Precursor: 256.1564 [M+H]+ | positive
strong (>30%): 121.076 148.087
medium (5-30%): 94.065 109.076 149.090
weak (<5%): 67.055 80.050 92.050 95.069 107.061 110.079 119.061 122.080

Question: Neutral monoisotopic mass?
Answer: 255.1484
Question: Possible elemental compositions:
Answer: C14H17N5 (+2.9 ppm), C8H19F2N5O2 (-6.1 ppm), C13H21NO4 (+8.1 ppm), C9H23FN3O2P (-8.1 ppm); 9 CHNOPSFCl formulas within 10 ppm
Question: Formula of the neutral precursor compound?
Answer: C14H17N5
Question: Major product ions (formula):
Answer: 148.087 C8H10N3+; 121.076 C7H9N2+; 119.061 C7H7N2+; 109.076 C6H9N2+; 94.065 C6H8N+
Question: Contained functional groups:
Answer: imidazole; pyrimidine
Question: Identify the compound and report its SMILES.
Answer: Cn1cnc2c1CCN(c1ncnc3c1CCC3)C2
Question: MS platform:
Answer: Bruker timsTOF Pro 2
Question: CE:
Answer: 40 eV
Question: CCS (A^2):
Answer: 160.9
